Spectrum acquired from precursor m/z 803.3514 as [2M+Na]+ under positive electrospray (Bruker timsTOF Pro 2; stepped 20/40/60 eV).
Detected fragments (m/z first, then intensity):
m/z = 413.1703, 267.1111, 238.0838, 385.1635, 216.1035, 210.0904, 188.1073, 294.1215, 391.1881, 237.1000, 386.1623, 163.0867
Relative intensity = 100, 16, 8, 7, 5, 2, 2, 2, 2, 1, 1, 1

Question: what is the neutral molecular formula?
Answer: C21H22N6O2
Question: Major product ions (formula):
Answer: 413.1703 C21H22N6NaO2+, 267.1111 C14H16N2NaO2+, 238.0838 C13H13NNaO2+
Question: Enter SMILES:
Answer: O=C(NCc1nnnn1-c1ccccc1)C1CCCCN1C(=O)c1ccccc1
